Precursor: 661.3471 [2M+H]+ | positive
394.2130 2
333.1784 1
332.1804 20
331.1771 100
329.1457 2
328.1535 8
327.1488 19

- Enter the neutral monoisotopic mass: 330.1692
- What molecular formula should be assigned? C17H22N4O3
- Main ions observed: 331.1771 C17H23N4O3+
- Instrument: Bruker timsTOF Pro 2
- Which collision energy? 20 eV
- Collision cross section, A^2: 256.7
